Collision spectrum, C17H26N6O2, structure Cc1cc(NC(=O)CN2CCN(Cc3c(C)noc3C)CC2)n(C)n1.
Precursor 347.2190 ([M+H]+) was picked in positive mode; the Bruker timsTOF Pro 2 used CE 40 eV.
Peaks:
ProductMz intensity
68.0500 31
97.0765 15
99.0920 70
110.0604 100
112.0872 9
208.1446 42
CCS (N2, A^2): 194.6
